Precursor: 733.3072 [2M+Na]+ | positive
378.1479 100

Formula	C21H22FNO3
Instrument	Bruker timsTOF Pro 2
Collision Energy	20 eV
Ccs	268.1
